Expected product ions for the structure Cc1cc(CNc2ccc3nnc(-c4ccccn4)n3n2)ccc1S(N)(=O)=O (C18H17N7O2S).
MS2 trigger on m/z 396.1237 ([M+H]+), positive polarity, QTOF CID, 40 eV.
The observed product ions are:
dominant: m/z 315.135 [C18H15N6+] / 396.124 [C18H18N7O2S+]
intermediate: m/z 118.066 [C8H8N+] / 120.081 [C8H10N+] / 121.065 / 184.043 [C8H10NO2S+] / 198.078 [C10H8N5+] / 199.055 / 212.081 / 314.127 [C18H14N6+] / 316.142 [C18H16N6+] / 331.131
